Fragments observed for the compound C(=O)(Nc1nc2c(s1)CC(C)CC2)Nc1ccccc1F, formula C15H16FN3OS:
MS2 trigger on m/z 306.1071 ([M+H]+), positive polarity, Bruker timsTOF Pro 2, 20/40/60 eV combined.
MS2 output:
Product m/z	int [%]	assignment
169.0799	100	C8H13N2S+
306.1075	47	C15H17FN3OS+
127.0329	39	C5H7N2S+
195.0592	35	C9H11N2OS+
153.0122	8	C6H5N2OS+
93.0703	7
171.0763	6
113.0172	5	C4H5N2S+
CCS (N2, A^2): 171.3
